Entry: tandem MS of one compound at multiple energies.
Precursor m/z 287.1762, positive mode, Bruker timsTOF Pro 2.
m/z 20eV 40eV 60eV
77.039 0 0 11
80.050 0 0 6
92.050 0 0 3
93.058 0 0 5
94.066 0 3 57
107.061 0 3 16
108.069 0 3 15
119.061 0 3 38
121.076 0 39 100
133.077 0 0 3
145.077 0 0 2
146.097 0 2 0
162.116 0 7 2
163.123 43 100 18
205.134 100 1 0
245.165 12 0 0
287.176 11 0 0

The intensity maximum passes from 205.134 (C12H17N2O+) at low energy to 121.076 (C7H9N2+) at high energy.
- The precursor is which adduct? [M+H]+
- Fragment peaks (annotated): 245.165 C15H21N2O+, 205.134 C12H17N2O+, 163.123 C10H15N2+, 121.076 C7H9N2+, 119.061 C7H7N2+, 108.069 C6H8N2+, 107.061 C6H7N2+, 94.066 C6H8N+
- So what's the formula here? C17H22N2O2
- In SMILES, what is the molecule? CC(=O)N1CC(C)CN(C(=O)C2CCC2)c2ccccc21
